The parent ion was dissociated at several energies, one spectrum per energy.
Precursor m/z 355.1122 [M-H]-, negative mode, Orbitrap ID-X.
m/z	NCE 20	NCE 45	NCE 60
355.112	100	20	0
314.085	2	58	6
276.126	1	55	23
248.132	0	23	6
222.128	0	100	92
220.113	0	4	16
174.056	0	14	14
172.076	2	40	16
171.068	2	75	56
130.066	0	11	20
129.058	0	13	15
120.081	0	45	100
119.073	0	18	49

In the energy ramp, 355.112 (C19H19N2O3S-) starts as the base peak and 120.081 (C8H10N-) ends as it.
- Major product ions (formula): 172.076 C11H10NO-; 171.068 C11H9NO-; 130.066 C9H8N-; 129.058 C9H7N-; 120.081 C8H10N-; 119.073 C8H9N-
- What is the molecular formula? C19H20N2O3S
- Give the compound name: 4-(3,5-DIMETHYL-1,2-OXAZOL-4-YL)-N-(3,5-DIMETHYLPHENYL)BENZENE-1-SULFONAMIDE
- Putative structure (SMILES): Cc1cc(C)cc(NS(=O)(=O)c2ccc(-c3c(C)noc3C)cc2)c1
